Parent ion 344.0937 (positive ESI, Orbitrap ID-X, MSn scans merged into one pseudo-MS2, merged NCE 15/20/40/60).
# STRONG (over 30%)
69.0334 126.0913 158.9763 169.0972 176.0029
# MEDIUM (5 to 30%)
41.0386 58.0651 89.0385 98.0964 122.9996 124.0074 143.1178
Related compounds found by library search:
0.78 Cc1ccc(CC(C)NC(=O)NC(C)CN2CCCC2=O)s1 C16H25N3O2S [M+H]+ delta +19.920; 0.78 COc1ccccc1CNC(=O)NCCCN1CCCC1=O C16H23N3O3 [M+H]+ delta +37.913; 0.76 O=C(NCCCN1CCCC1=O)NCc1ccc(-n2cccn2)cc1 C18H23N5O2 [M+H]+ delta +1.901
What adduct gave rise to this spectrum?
[M+H]+
Candidate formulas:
C19H10FN5O (-1.5 ppm), C13H24Cl2NO3P (-1.9 ppm), C15H19Cl2N3O2 (+2.9 ppm), C10H13N7O7 (-3.6 ppm), C10H18FN3O7S (+4.3 ppm); 43 CHNOPSFCl formulas within 5 ppm
Assigned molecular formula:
C15H19Cl2N3O2
Note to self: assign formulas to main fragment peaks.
176.0029 C7H8Cl2N+, 169.0972 C8H13N2O2+, 158.9763 C7H5Cl2+, 126.0913 C7H12NO+, 69.0334 C4H5O+
Structure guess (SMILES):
CC(CN1CCCC1=O)NC(=O)NCc1cccc(Cl)c1Cl
Can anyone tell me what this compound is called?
1-[(2,3-dichlorophenyl)methyl]-3-[1-(2-oxopyrrolidin-1-yl)propan-2-yl]urea
